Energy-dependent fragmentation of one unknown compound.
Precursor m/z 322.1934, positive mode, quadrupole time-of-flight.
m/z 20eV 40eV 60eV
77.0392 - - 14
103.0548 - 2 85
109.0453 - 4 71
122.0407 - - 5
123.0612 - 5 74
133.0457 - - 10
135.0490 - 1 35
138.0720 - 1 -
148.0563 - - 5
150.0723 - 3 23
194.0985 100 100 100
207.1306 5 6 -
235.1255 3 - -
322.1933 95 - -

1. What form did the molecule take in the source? [M+H]+
2. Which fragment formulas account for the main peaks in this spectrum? 194.0985 C11H13FNO+; 150.0723 C9H9FN+; 135.0490 C8H6FN+; 133.0457 C9H6F+; 109.0453 C7H6F+
3. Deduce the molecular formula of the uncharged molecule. C17H24FN3O2
4. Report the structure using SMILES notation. NC1CCCN(C(=O)C(c2cccc(F)c2)N2CCOCC2)C1
